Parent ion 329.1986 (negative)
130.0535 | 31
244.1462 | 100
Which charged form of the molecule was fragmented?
[M-H]-
Assigned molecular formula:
C18H26N4O2
Structure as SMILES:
CCCNC(=O)OCC1CCCCN1Cc1ccc2cn[nH]c2c1
Instrument:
Bruker timsTOF Pro 2
Energy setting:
stepped 20/40/60 eV
CCS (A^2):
179.4
